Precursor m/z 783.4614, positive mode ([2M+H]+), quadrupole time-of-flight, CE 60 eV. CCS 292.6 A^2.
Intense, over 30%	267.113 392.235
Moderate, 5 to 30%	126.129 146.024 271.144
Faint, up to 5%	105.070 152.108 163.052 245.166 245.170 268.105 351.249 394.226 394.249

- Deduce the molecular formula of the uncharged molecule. C24H29N3O2
- Assign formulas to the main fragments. 392.235 C24H30N3O2+; 267.113 C16H15N2O2+; 146.024 C8H4NO2+
- Double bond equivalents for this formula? 12
- What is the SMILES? c1(NC(=O)N2CCC(C3CCC3)C2)ccc(C(=O)NCCc2ccccc2)cc1
